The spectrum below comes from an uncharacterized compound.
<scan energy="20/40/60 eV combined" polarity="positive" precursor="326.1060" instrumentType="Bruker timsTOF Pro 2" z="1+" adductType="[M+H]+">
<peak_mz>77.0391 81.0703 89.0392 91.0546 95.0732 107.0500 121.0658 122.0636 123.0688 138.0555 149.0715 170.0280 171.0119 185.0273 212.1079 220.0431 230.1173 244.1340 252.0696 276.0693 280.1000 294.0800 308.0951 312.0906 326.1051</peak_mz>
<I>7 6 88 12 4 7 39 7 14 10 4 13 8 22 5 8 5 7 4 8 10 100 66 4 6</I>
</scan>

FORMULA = C15H19NO5S
SMILES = COCc1cccc(S(=O)(=O)N2C3CCC2C(C(=O)O)C3)c1
